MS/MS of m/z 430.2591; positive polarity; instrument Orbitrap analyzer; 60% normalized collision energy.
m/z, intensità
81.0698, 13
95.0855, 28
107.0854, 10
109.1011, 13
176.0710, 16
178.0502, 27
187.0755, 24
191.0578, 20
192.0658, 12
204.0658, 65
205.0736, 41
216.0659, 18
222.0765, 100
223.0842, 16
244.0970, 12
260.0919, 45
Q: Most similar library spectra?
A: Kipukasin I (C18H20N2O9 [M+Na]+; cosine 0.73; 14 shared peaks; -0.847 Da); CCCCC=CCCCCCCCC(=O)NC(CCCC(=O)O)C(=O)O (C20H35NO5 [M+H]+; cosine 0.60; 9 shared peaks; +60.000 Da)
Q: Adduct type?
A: [M+H]+
Q: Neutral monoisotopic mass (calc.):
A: 429.2515
Q: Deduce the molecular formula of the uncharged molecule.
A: C25H35NO5
Q: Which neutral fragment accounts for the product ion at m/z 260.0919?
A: C11H22O
Q: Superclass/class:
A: Isoindoles and derivatives / Isoindolines
Q: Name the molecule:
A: Stachybotramide
Q: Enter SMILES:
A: CC1CCC2C(C)(C)C(O)CCC2(C)C12Cc1c(O)cc3c(c1O2)CN(CCO)C3=O
Q: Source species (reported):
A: Stachybotrys cylindrospora, Stachybotrys chartarum
